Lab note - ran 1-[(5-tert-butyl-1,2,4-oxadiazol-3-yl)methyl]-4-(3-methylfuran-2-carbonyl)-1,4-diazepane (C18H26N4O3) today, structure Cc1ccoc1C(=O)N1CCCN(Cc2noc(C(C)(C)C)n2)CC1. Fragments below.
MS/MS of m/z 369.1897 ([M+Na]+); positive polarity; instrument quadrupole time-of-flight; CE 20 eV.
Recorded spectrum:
Peak m/z: 166.084 178.078 178.081 178.086 179.086 221.128 222.125 268.106 269.105 369.185
rel_int: 45 47 47 98 66 1000 36 24 29 123
